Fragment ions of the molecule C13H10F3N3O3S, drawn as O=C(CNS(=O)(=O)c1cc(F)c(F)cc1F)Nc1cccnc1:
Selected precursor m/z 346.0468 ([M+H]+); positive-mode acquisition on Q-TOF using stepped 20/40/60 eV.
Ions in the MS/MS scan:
strong (>30%): 121.0400 [C6H5N2O+] 346.0479 [C13H11F3N3O3S+]
medium (5-30%): 95.0609 107.0610 131.0107 [C6H2F3+] 147.0056 194.9726 [C6H2F3O2S+]
weak (<5%): 78.0346 94.0530 [C5H6N2+] 105.0454 119.0107 223.9994 [C7H5F3NO2S+]
